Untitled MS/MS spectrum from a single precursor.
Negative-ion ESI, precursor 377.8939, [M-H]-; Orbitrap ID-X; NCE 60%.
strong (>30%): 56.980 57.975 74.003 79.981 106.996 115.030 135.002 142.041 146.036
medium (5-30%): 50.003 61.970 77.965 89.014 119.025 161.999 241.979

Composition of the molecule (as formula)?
C8H8Cl3N3O4S2
Q: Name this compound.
Clorsulon
SMILES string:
Nc1cc(C(Cl)=C(Cl)Cl)c(S(N)(=O)=O)cc1S(N)(=O)=O
